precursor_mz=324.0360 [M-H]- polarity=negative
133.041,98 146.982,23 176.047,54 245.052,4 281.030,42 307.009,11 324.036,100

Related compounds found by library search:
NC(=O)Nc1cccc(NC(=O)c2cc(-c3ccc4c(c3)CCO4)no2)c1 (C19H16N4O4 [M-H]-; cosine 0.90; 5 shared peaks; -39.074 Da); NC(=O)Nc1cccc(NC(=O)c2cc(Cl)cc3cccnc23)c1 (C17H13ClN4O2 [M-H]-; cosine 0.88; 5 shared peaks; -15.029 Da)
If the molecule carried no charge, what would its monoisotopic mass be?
325.0430
Give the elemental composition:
C14H10ClF2N3O2
Report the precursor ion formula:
C14H9ClF2N3O2-
Fragment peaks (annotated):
307.009 C14H6ClF2N2O2-, 281.030 C13H8ClF2N2O-, 245.052 C13H7F2N2O-, 176.047 C8H6N3O2-, 146.982 C6H2ClF2-, 133.041 C7H5N2O-
Functional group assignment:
amide; urea; benzene ring; aryl fluoride; aryl chloride
What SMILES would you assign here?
NC(=O)Nc1cccc(NC(=O)c2cc(F)c(F)cc2Cl)c1
Instrument:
Bruker timsTOF Pro 2
Collision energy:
20/40/60 eV combined
Collision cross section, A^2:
169.6
